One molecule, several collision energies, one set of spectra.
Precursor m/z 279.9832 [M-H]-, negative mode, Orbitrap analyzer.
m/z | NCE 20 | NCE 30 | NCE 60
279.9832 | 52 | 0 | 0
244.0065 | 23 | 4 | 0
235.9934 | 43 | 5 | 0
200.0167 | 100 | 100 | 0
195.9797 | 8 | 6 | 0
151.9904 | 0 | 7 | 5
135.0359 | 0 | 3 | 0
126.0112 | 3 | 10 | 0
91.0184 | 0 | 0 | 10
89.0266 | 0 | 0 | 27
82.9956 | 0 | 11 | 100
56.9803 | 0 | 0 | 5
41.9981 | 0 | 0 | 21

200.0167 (C11H6NOS-) dominates at low energy and 82.9956 (C4H3S-) at high energy.
Question: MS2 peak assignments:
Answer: 244.0065 C12H6NO3S-; 235.9934 C11H7ClNOS-; 200.0167 C11H6NOS-; 89.0266 C6H3N-; 82.9956 C4H3S-; 41.9981 CNO-
Question: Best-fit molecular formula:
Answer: C12H8ClNO3S
Question: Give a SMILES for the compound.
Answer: O=C(O)c1ccc(Cl)c(NC(=O)c2cccs2)c1
Question: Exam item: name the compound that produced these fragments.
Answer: 4-chloro-3-(thiophene-2-amido)benzoic acid
